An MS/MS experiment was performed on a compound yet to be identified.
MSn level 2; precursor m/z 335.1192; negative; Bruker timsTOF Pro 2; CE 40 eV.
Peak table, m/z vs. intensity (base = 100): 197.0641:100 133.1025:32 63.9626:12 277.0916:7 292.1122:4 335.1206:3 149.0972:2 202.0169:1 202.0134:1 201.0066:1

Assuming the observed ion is [M-H]-, M is 335.1192 + 1.0073 = 336.1265 Da.
My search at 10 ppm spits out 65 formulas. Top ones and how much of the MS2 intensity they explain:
C12H21FN4O4S -0.8 ppm, 99%
C13H25N2O4PS -2.3 ppm, 99%
C15H20N4O3S +2.6 ppm, 100%
C14H25ClN2O3S -2.9 ppm, 99%
C9H21N8O2PS +5.6 ppm, 99%
The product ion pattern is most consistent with C15H20N4O3S (mass error +2.6 ppm, RDBE 8).
Fragment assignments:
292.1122 C14H18N3O2S-, loss of isocyanic acid (CHNO)
197.0641 C10H13O2S-, loss of C5H6N4O
133.1025 C10H13-, loss of C5H6N4O3S
63.9626 O2S-, loss of C15H19N4O
Fragment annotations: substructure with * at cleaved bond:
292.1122 *Cn1cc(NS(=O)(=O)c2c(C)c(C)cc(C)c2C)cn1
197.0641 *S(=O)(=O)c1c(C)c(C)cc(C)c1C
133.1025 *c1c(C)c(C)cc(C)c1C
What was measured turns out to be Cc1cc(C)c(C)c(S(=O)(=O)Nc2cnn(CC(N)=O)c2)c1C, i.e. C15H20N4O3S.
